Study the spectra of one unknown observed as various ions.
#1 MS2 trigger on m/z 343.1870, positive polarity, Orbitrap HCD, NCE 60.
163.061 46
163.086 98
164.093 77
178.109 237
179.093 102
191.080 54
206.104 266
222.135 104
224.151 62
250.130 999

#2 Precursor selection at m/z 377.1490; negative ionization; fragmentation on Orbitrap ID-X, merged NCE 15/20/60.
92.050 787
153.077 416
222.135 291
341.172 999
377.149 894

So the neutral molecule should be 342.1797 from 343.1870 as [M+H]+, 342.1796 from 377.1490 as [M+Cl]-.
formula: C17H22N6O2
fragments: from the [M+Cl]- precursor, 341.172 C17H21N6O2-; 222.135 C10H16N5O-; 92.050 C6H6N-
smiles: CN(C)c1nc(N2CCOCC2)ncc1NC(=O)Nc1ccccc1
